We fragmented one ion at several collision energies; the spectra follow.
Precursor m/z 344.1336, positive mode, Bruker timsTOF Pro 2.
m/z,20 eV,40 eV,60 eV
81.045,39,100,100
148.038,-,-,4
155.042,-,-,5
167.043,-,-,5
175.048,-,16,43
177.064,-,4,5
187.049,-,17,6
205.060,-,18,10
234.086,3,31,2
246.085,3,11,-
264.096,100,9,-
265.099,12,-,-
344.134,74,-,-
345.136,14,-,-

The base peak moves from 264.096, C10H13F3N3O2+, at the lowest energy to 81.045, C4H5N2+, at the highest.
1. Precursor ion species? [M+H]+
2. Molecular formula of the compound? C14H16F3N5O2
3. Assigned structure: CN(Cc1c[nH]cn1)C(=O)Cn1nc(C(F)(F)F)c2c1CCOC2
